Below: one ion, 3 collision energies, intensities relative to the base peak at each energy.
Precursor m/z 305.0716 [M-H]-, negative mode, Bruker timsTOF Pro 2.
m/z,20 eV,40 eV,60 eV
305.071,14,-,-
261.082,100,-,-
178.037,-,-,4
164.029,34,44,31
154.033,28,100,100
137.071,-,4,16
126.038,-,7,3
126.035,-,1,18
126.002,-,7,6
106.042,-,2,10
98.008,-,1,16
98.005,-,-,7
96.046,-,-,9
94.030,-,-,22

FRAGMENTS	261.082 C12H13N4OS-; 164.029 C7H6N3S-; 94.030 C5H4NO-
FORMULA	C13H14N4O3S
SMILES	O=C(O)C1CCCN1C(=O)c1cnc(-c2cnn(C)c2)s1
